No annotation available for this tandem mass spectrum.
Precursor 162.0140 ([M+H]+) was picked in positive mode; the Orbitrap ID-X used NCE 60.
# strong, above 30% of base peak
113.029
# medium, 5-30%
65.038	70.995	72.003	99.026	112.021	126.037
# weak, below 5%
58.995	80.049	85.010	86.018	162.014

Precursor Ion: C6H9ClNS+
Fragments: 126.037 C6H8NS+; 113.029 C5H7NS+; 112.021 C5H6NS+
Formula: C6H8ClNS
Smiles: c1(C)ncsc1CCCl
Name: Clomethiazole
